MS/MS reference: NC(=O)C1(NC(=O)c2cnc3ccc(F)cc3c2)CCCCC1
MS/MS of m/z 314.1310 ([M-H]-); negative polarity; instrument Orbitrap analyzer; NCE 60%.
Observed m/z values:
peak_mz: [146.040, 41.998, 167.082, 190.030]
intensity: [999, 511, 88, 27]
assignment: [null, "CNO-", "C8H11N2O2-", null]
